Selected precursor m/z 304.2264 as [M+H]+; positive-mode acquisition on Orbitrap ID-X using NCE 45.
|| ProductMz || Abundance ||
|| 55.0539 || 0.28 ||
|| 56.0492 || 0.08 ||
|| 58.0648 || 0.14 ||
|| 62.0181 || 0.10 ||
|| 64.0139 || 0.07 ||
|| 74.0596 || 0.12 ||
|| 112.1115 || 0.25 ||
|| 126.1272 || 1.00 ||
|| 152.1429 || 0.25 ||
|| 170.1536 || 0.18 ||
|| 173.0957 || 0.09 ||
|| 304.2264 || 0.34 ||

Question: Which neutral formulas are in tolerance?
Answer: C14H30ClN5 (+0.5 ppm), C19H29NO2 (-2.3 ppm), C12H26FN7O (+2.8 ppm), C12H29N7S (-4.6 ppm)
Question: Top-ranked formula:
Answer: C19H29NO2
Question: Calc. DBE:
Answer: 6
Question: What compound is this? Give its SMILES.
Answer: C(O)(COc1ccccc1CC=C)CN1C(C)CCCC1C
